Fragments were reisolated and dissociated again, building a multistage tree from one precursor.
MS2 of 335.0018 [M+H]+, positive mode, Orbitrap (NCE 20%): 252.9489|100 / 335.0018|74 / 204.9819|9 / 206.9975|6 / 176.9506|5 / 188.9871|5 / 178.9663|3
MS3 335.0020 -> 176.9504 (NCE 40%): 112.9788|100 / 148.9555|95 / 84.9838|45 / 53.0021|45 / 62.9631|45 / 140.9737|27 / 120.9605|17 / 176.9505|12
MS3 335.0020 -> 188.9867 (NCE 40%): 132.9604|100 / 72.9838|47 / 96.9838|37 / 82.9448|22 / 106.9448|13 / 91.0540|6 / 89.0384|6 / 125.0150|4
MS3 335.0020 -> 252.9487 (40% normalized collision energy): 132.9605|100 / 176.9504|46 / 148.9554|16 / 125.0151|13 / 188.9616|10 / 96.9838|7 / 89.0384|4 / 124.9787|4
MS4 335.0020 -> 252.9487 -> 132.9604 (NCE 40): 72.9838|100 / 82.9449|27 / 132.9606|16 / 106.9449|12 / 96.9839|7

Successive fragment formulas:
C12H13Cl2N2O3S+ -(C4H6N2O2S)-> C8H7Cl2O+
C12H13Cl2N2O3S+ -(C4H6N2)-> C8H7Cl2O3S+ -(C3H4O3S)-> C5H3Cl2+
1. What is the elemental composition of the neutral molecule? C12H12Cl2N2O3S
2. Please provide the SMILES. CCOc1cc(Cl)c(S(=O)(=O)n2ccnc2C)cc1Cl
